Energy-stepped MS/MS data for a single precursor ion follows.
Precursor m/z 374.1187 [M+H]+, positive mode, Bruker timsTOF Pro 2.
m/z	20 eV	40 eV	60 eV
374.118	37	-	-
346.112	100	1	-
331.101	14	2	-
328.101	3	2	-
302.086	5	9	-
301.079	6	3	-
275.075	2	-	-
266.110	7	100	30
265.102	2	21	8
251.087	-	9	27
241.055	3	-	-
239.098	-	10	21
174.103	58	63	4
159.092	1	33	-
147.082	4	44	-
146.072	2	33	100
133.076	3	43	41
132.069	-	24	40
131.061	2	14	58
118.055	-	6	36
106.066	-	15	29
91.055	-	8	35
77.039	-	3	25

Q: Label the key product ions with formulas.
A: 147.082 C10H11O+, 91.055 C7H7+
Q: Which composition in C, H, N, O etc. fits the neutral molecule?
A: C18H17ClFN5O
Q: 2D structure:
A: Cc1ccc(-n2nnnc2N2CCOC(c3ccc(F)cc3Cl)C2)cc1
